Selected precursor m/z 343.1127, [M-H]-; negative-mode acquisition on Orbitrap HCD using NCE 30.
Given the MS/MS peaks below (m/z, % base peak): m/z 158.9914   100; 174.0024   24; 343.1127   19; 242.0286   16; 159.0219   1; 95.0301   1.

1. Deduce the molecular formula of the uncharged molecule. C15H21FN2O4S
2. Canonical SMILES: CC1CN(C(=O)CCCNS(=O)(=O)c2ccc(F)cc2)CCO1
